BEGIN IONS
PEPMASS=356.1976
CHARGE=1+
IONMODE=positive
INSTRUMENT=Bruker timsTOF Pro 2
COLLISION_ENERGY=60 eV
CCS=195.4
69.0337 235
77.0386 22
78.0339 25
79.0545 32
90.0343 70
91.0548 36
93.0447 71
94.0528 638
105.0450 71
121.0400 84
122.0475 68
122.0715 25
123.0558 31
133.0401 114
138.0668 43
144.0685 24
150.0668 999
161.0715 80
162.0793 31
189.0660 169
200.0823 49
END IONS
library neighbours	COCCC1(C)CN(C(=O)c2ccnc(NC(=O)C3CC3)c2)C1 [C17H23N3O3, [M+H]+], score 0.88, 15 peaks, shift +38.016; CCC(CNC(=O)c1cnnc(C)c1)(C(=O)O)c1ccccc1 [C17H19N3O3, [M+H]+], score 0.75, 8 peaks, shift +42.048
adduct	[M+H]+
neutral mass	355.1896
formula	C20H25N3O3
fragments	189.0660 C10H9N2O2+, 161.0715 C9H9N2O+, 150.0668 C7H8N3O+, 133.0401 C7H5N2O+, 121.0400 C6H5N2O+, 105.0450 C6H5N2+, 94.0528 C5H6N2+, 69.0337 C4H5O+
smiles	O=C(Nc1cc(C(=O)N2CC3(CCOCC3)C2C2CC2)ccn1)C1CC1
name	N-(4-{1-cyclopropyl-7-oxa-2-azaspiro[3.5]nonane-2-carbonyl}pyridin-2-yl)cyclopropanecarboxamide
